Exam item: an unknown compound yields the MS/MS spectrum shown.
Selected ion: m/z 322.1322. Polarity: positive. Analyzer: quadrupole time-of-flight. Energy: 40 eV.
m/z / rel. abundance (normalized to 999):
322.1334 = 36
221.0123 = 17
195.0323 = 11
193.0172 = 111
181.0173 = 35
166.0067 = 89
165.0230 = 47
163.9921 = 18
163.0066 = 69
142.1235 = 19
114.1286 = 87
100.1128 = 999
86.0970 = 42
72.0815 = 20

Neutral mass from [M+H]+: 322.1322 - 1.0073 = 321.1249 Da.
Taking C16H20ClN3O2 from the 45 candidates at 10 ppm (+1.6 ppm error, RDBE 8).
Peak-by-peak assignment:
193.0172 C9H6ClN2O+, loss of C7H15NO
181.0173 C8H6ClN2O+, loss of C8H15NO
165.0230 C8H6ClN2+, loss of C8H15NO2
163.0066 C8H4ClN2+, loss of C8H17NO2
114.1286 C7H16N+, loss of C9H5ClN2O2
100.1128 C6H14N+, loss of C10H7ClN2O2
86.0970 C5H12N+, loss of C11H9ClN2O2
Assign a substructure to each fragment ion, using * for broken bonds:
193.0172 *Cn1cnc2ccc(Cl)cc2c1=O
181.0173 *n1cnc2ccc(Cl)cc2c1=O
100.1128 *N(CCC)CCC
It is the C16H20ClN3O2 compound drawn as CCCN(CCC)C(=O)Cn1cnc2ccc(Cl)cc2c1=O.
